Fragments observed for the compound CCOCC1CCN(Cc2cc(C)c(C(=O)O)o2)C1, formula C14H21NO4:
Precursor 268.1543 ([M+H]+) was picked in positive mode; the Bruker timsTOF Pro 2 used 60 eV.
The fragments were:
strong (>30%): 83.050 [C5H7O+] 93.035 [C6H5O+] 111.045 [C6H7O2+] 139.039 [C7H7O3+]
medium (5-30%): 71.014 95.050 [C6H7O+]
weak (<5%): 65.039 [C5H5+] 80.050 [C5H6N+] 82.066 [C5H8N+] 84.082 [C5H10N+]
Ion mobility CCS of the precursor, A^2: 167.1
